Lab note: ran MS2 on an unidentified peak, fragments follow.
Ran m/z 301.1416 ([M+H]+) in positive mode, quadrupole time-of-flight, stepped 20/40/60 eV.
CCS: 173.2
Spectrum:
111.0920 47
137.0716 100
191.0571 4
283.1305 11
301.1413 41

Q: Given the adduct [M+H]+, what is the neutral mass? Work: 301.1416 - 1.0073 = 300.1343 Da.
37 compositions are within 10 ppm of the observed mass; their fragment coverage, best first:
C14H16N6O2 +2.8 ppm, 100%
C14H24N2OS2 +4.4 ppm, 100%
C13H20N2O6 +7.3 ppm, 100%
C11H17FN6O3 -1.0 ppm, 97%
Equally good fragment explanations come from C14H16N6O2 and C13H20N2O6. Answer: C14H16N6O2, with +2.8 ppm error and RDBE 10.
Explaining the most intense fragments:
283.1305 C14H15N6O+, loss of water (H2O)
191.0571 C8H7N4O2+, loss of C6H10N2
137.0716 C7H9N2O+, loss of C7H8N4O
111.0920 C6H11N2+, loss of C8H6N4O2
Which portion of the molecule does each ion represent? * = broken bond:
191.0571 *C(=O)Nc1nnc(-c2ccc(C)o2)[nH]1
137.0716 *C(=O)c1c(C)nn(C)c1C
111.0920 *c1c(C)nn(C)c1C
What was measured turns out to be Cc1ccc(-c2nnc(NC(=O)c3c(C)nn(C)c3C)[nH]2)o1, i.e. C14H16N6O2.
Isomers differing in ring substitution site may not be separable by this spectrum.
